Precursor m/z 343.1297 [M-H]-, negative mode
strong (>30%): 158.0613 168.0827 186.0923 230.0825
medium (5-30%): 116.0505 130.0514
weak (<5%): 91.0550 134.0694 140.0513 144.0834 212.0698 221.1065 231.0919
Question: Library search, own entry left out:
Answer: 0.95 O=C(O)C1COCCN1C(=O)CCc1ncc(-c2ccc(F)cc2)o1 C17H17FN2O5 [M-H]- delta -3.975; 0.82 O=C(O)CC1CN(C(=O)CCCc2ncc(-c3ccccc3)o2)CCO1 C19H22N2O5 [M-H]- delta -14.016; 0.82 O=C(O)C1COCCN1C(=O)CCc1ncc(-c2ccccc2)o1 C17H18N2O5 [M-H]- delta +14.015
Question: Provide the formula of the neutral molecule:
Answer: C18H20N2O5
Question: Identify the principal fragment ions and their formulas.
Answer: 186.0923 C12H12NO-, 168.0827 C12H10N-, 158.0613 C10H8NO-, 130.0514 C5H8NO3-, 116.0505 C8H6N-
Question: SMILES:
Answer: c1(CCC(=O)N2CCOCC2C(=O)O)ncc(-c2ccc(C)cc2)o1
Question: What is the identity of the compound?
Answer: 4-{3-[5-(4-methylphenyl)-1,3-oxazol-2-yl]propanoyl}morpholine-3-carboxylic acid
Question: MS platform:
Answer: Bruker timsTOF Pro 2
Question: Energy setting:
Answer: 40 eV
Question: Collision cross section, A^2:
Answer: 196.3
